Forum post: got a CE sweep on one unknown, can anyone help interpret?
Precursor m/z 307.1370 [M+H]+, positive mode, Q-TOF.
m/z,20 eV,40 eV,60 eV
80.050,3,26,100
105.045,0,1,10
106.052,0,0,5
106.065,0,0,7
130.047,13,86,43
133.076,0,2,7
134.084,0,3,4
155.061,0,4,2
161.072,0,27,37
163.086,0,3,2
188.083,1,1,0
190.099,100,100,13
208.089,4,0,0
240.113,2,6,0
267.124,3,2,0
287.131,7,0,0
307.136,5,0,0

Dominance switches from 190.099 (C10H12N3O+) to 80.050 (C5H6N+) across the collision energy range.
fragments	190.099 C10H12N3O+; 161.072 C9H9N2O+; 130.047 C6H6F2N+; 80.050 C5H6N+
formula	C15H16F2N4O
smiles	FC(F)n1cccc1CNc1ccc(N2CCCC2=O)cn1
